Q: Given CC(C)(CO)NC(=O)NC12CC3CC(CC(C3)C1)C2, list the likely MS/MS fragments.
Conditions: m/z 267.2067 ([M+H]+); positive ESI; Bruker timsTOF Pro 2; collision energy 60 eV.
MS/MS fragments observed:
67.054	138
69.071	29
73.065	70 C4H9O+
77.039	704
79.054	831 C6H7+
81.070	319 C6H9+
91.055	451
93.070	943 C7H9+
105.070	76
107.086	553 C8H11+
133.101	26 C10H13+
135.118	1000 C10H15+
